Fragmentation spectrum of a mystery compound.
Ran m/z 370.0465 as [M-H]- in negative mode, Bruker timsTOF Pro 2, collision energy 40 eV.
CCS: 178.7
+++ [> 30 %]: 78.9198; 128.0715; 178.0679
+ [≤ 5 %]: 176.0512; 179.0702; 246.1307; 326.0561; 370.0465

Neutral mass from [M-H]-: 370.0465 + 1.0073 = 371.0538 Da.
The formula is C16H19BrFNO3 (+1.5 ppm, RDBE 7).
Interpretation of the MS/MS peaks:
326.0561 C15H18BrFNO-, loss of carbon dioxide (CO2)
178.0679 C10H9FNO-, loss of C6H9BrO2
176.0512 C10H7FNO-, loss of C6H11BrO2
128.0715 C6H10NO2-, loss of C10H8BrFO
78.9198 Br-, loss of C16H18FNO3; bromide
Explained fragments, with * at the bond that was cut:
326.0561 *C1(C)CCN(C(=O)C(C)Cc2ccc(F)c(Br)c2)C1
128.0715 *N1CCC(C)(C(=O)O)C1
The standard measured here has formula C16H19BrFNO3 and structure CC(Cc1ccc(F)c(Br)c1)C(=O)N1CCC(C)(C(=O)O)C1.
